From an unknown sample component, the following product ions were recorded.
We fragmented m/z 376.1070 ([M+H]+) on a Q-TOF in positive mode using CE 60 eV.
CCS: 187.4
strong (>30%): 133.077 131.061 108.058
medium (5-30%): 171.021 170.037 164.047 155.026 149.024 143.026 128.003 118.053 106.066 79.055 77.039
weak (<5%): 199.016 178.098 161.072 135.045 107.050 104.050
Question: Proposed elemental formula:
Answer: C18H18ClN3O4
Question: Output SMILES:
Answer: COc1ccc(C(NC(=O)C2CCc3ncncc3C2)C(=O)O)cc1Cl
